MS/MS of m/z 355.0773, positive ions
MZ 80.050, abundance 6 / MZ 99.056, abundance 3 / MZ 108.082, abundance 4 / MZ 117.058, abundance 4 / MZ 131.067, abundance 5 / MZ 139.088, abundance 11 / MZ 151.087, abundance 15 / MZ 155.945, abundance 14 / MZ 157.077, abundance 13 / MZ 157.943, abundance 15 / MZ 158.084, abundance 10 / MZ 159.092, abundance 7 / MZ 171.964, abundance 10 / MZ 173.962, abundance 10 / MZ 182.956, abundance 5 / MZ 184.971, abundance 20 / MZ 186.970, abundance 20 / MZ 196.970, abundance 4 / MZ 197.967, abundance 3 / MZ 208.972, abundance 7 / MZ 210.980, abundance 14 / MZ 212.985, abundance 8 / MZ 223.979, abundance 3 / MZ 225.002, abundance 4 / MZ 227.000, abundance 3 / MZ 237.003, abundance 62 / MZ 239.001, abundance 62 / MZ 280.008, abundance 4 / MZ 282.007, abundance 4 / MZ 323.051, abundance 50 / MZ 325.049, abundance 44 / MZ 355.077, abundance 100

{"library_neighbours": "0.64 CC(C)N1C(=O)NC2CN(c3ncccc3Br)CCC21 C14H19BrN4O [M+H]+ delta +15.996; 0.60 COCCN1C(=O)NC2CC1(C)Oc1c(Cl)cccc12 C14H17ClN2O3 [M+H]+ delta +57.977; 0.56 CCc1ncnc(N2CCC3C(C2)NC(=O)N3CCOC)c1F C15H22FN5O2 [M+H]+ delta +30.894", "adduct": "[M+H]+", "neutral_mass": "354.0691", "formula": "C14H19BrN4O2", "groups": "methoxy, urea, pyridine, piperidine, aryl bromide", "smiles": "COCCN1C(=O)NC2CN(c3ncccc3Br)CCC21", "instrument": "Bruker timsTOF Pro 2", "collision_energy": "stepped 20/40/60 eV", "ccs": "162.3"}
